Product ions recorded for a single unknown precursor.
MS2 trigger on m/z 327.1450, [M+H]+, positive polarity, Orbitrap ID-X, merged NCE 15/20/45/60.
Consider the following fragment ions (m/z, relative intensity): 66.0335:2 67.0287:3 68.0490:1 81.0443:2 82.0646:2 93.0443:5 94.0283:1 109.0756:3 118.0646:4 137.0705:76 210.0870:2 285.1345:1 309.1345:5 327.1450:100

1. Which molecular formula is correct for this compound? C17H18N4O3
2. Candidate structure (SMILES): CC(=O)c1ccc(NC(=O)c2cc(N3CCOCC3)ncn2)cc1
